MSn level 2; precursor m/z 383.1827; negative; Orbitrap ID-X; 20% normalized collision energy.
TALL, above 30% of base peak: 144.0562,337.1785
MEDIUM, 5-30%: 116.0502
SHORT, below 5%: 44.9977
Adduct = [M+HCOO]-
Formula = C18H22N6O
Groups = amide; benzene ring; pyrazole
Smiles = CC(C)c1cc(C(=O)NCCn2cc(-c3ccccc3)nn2)n(C)n1
